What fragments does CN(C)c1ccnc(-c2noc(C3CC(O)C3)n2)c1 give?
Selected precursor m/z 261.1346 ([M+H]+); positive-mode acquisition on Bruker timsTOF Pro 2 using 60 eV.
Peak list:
tall (above 30% of base peak): m/z 79.0421 [C5H5N+] / 106.0528 [C6H6N2+] / 121.0764 [C7H9N2+] / 146.0720 [C8H8N3+] / 148.0512 [C7H6N3O+] / 148.0869 / 163.0982 [C8H11N4+] / 164.0822
